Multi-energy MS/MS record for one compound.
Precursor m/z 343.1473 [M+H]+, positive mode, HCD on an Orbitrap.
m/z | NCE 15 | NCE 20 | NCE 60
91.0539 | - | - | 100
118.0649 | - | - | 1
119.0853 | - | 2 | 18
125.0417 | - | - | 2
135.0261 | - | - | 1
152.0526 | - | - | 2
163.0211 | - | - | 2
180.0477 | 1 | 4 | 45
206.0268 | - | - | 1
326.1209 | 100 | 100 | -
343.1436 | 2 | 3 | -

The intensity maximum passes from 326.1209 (C19H20NO2S+) at low energy to 91.0539 (C7H7+) at high energy.
1. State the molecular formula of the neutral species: C19H22N2O2S
2. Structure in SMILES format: CCC(C(=O)Nc1sc2c(c1C(N)=O)CCCC2)c1ccccc1
